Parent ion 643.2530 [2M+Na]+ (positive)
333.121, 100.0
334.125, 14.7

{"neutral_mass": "310.1317", "formula": "C18H18N2O3", "instrument": "Bruker timsTOF Pro 2", "collision_energy": "20 eV", "ccs": "258.7"}
